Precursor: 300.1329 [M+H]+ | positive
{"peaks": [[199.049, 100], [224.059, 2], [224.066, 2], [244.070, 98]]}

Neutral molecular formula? C14H16F3N3O
Assign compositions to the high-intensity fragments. 244.070 C10H9F3N3O+; 199.049 C9H6F3N2+
Can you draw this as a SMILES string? C(#N)c1ccc(NCC(=O)NC(C)(C)C)cc1C(F)(F)F
MS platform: Bruker timsTOF Pro 2
Which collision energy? 20 eV
CCS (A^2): 172.4
